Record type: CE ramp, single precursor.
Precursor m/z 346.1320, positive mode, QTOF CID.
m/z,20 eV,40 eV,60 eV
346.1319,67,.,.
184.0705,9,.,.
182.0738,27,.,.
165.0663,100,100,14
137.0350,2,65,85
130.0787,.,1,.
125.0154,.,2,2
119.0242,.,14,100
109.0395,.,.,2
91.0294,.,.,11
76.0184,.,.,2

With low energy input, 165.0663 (C8H9N2O2+) is the prominent product ion; with high energy input, 119.0242 (C6H3N2O+) is.
adduct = [M+H]+
fragments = 182.0738 C10H13ClN+; 165.0663 C8H9N2O2+; 137.0350 C6H5N2O2+; 119.0242 C6H3N2O+; 91.0294 C5H3N2+
formula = C18H20ClN3O2
smiles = c1(CC2CN(C(=O)Nc3ccc(=O)n(CC)c3)C2)ccccc1Cl
